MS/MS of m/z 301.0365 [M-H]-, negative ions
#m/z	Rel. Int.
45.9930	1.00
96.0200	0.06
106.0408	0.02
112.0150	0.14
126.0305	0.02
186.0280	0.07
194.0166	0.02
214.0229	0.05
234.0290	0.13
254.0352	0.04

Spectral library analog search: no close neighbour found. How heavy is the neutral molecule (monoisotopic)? 302.0438. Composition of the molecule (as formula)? C8H7F5N4O3. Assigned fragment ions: 254.0352 C8H5F5N3O-, 234.0290 C8H4F4N3O-, 214.0229 C8H3F3N3O-, 112.0150 C3H2N3O2-, 96.0200 C3H2N3O-, 45.9930 NO2-. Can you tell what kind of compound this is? Organic nitro compounds. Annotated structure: O=C(Cn1ccnc1[N+](=O)[O-])NCC(F)(F)C(F)(F)F. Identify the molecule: EF-5. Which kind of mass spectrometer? Orbitrap ID-X. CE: 20% (normalized).
